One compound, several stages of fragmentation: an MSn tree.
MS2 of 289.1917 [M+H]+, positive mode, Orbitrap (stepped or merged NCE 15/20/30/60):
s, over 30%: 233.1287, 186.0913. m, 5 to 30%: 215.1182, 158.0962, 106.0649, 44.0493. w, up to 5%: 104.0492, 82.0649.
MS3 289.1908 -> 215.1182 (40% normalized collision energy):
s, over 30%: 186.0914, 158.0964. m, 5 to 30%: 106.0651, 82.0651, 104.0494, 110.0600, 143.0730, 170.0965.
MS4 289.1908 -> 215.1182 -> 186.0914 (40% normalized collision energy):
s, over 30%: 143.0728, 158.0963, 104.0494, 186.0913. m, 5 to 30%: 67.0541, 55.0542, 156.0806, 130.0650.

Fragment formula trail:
C17H25N2O2+ -(C4H10O)-> C13H15N2O+ -(CH3N)-> C12H12NO+
Question: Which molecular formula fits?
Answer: C17H24N2O2
Question: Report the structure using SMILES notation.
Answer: CC(C)(C)OC(=O)C12CNCC1CN(c1ccccc1)C2
Question: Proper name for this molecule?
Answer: tert-Butyl (3aR,6aR)-2-phenylhexahydropyrrolo[3,4-c]pyrrole-3a(1H)-carboxylate
